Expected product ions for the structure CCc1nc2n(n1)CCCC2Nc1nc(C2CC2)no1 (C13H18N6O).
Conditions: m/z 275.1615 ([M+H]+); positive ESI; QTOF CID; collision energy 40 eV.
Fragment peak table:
68.0497 (0.19)
83.0607 (0.14)
95.0600 (0.04)
122.0972 (0.03)
150.1032 (1.00)
193.1082 (0.03)
CCS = 163.7
